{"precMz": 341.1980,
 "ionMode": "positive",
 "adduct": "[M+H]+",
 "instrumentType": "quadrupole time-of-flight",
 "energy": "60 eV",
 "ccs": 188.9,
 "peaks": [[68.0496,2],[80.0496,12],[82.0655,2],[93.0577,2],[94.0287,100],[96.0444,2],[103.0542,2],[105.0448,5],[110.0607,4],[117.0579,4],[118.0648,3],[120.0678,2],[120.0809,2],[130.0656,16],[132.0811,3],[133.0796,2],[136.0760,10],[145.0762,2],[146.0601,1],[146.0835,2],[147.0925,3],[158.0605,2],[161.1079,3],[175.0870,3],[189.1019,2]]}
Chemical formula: C19H24N4O2. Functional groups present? amide; lactam; pyridine. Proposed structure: CC(C)n1cccc1C(=O)NCC1CC(=O)N(C)C1c1ccncc1.
